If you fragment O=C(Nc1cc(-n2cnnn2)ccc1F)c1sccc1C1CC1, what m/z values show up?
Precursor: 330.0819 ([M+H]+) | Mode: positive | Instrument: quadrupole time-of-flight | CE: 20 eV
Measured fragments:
peak 123.027 I=1.00, peak 132.056 I=0.12, peak 151.022 I=0.59, peak 190.043 I=0.03, peak 282.071 I=0.03, peak 287.066 I=0.07, peak 330.083 I=0.36
